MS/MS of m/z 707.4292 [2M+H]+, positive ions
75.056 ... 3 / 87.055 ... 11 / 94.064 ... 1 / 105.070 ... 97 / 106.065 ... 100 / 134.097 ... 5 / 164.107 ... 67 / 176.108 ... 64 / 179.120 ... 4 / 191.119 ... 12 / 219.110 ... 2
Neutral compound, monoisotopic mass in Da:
353.2103
Which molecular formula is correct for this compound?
C21H27N3O2
Fragment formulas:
164.107 C10H14NO+; 106.065 C7H8N+; 105.070 C8H9+
Predicted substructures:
amide; urea; benzene ring
Connectivity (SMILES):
CC(C)C(=O)Nc1ccc(CNC(=O)N(C)C(C)c2ccccc2)cc1
Can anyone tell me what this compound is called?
2-methyl-N-[4-({[methyl(1-phenylethyl)carbamoyl]amino}methyl)phenyl]propanamide
Instrument:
Bruker timsTOF Pro 2
CE:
60 eV
CCS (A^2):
270.6
